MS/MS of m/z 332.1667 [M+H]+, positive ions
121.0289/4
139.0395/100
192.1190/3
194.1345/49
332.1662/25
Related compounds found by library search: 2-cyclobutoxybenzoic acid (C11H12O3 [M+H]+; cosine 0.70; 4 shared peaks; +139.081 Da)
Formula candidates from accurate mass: C19H22FNO3 (+3.2 ppm), C11H26FN3O5S (+5.1 ppm), C12H25N7S2 (-5.6 ppm); 39 CHNOPSFCl formulas within 10 ppm
Based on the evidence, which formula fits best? C19H22FNO3
Candidate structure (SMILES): Cc1oc(CN2CCC(Cc3ccccc3F)CC2)cc1C(=O)O
Instrument: Bruker timsTOF Pro 2
Which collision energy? 20 eV
Collision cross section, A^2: 186.7
